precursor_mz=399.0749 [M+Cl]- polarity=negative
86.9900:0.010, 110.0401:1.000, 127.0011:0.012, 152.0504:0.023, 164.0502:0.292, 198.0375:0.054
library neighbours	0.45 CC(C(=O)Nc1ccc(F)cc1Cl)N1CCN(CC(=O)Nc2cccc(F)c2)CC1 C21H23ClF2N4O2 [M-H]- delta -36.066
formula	C18H18F2N2O2S
precursor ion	C18H18ClF2N2O2S-
smiles	O=C(CCSCCC(=O)Nc1cccc(F)c1)Nc1cccc(F)c1
instrument	Orbitrap ID-X
collision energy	60% (normalized)
